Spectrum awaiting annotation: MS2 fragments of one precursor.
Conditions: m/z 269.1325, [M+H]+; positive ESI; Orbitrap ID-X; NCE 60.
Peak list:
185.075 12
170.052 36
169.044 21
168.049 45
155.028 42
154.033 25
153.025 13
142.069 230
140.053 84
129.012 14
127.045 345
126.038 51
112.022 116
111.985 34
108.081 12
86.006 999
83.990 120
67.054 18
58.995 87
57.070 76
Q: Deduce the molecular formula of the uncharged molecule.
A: C13H20N2O2S
Q: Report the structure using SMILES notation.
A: CC(C)(C)c1ncc(C(=O)NCC2CCCO2)s1
